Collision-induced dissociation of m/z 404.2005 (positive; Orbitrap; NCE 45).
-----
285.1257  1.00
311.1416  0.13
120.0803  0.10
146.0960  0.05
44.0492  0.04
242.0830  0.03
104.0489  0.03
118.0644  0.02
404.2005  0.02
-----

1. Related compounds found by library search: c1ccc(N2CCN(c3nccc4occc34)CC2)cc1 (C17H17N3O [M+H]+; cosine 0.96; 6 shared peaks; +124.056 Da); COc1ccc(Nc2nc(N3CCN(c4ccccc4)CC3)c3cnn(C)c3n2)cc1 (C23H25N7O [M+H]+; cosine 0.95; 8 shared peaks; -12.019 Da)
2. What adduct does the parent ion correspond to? [M+H]+
3. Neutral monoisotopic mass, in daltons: 403.1921
4. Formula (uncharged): C22H22FN7
5. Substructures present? aniline nitrogen, benzene ring, piperazine, pyrazole, pyrimidine, aryl fluoride
6. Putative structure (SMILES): Cn1ncc2c(N3CCN(c4ccccc4)CC3)nc(Nc3cccc(F)c3)nc21
